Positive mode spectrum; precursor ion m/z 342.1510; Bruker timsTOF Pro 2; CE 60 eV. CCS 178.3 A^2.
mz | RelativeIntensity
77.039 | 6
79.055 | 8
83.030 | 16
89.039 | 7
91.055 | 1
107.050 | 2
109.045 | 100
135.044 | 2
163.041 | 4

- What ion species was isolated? [M+H]+
- Predicted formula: C20H20FNO3
- What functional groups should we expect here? carboxylic acid; amide; benzene ring; aryl fluoride
- Inferred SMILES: C1(N(Cc2ccccc2F)C(=O)c2cccc(CC(=O)O)c2)CCC1
